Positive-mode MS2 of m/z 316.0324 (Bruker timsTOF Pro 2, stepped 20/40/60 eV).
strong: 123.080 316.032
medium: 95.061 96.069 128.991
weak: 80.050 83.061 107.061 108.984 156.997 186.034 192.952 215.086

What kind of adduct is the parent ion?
[M+H]+
What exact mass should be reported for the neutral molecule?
315.0245
Formula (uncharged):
C12H11ClFN3O2S
Elemental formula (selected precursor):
C12H12ClFN3O2S+
Calc. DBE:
8
Which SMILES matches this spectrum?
Cc1cc(C)nc(NS(=O)(=O)c2cc(F)ccc2Cl)n1
State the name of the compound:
2-chloro-N-(4,6-dimethylpyrimidin-2-yl)-5-fluorobenzene-1-sulfonamide
